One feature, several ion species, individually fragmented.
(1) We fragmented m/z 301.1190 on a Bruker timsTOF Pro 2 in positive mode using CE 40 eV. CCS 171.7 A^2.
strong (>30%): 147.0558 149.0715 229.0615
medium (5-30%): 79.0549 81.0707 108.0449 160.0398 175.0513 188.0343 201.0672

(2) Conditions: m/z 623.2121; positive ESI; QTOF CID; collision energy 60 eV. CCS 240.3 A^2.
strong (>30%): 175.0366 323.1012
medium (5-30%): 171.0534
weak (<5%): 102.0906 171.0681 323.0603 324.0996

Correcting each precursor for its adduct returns 300.1117 from 301.1190 as [M+H]+; 300.1114 from 623.2121 as [2M+Na]+.
{"formula": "C16H16N2O4", "fragments": "from the [2M+Na]+ precursor, 323.1012 C16H16N2NaO4+; 175.0366 C8H8NaO3+; 171.0534 C8H8N2NaO+", "smiles": "n1c(C)oc2ccc(NC(=O)C3CC=CCC3C(=O)O)cc12"}
